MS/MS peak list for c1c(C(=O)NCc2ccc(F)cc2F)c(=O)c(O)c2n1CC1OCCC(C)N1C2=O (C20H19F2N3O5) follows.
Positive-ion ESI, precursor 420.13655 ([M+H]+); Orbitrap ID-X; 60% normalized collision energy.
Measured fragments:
++ 5–30 %	87.09174,114.09145,233.09261,267.09808
+++ > 30 %	127.03548,295.09302
